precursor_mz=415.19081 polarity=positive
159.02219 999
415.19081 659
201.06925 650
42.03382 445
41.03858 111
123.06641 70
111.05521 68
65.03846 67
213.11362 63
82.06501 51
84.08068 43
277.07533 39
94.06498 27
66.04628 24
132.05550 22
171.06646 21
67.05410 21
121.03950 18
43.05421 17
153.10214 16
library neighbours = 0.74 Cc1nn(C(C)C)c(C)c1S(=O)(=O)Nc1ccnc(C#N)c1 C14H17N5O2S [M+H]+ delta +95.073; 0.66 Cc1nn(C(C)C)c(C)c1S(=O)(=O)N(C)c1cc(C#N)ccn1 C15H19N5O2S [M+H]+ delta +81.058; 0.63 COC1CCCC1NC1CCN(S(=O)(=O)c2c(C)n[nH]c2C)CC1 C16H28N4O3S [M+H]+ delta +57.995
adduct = [M+H]+
formula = C20H26N6O2S
smiles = S(=O)(=O)(c1c(C)nn(C(C)C)c1C)N1CCC2CN(c3ccc(C#N)cn3)CC21
instrument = Orbitrap ID-X, MSn scans merged into one pseudo-MS2
collision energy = merged NCE 20/40/45/60
